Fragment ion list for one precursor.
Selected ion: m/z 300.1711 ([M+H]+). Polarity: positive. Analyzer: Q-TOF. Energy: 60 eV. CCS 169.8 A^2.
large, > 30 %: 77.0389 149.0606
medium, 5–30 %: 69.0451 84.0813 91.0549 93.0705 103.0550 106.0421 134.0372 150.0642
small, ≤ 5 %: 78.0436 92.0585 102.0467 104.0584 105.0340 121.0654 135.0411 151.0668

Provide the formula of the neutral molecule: C17H21N3O2
Enter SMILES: CCc1ccc(C(=O)N2CCC(n3ccnc3)CC2)c(O)c1
